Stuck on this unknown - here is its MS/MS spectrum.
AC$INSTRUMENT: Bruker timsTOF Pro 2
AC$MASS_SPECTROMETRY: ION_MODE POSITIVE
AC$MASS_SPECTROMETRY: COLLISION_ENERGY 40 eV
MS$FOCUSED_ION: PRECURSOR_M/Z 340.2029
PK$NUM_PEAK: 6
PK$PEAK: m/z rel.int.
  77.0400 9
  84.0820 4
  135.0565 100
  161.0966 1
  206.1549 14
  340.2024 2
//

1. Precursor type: [M+H]+
2. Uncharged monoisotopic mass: 339.1947
3. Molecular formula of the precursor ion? C20H26N3O2+
4. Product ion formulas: 206.1549 C13H20NO+, 135.0565 C7H7N2O+, 84.0820 C5H10N+, 77.0400 C6H5+
5. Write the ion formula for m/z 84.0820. C5H10N+
6. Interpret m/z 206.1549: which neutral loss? C7H6N2O
7. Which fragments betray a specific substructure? 84.0820 = tetrahydropyridinium (piperidine type); 77.0400 = phenyl
8. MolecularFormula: C20H25N3O2
9. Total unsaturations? 10
10. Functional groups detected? amide; benzene ring; piperidine; pyrazole
11. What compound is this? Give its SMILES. CCOc1ccccc1C1CCN(C(=O)c2cc(C3CC3)[nH]n2)CC1
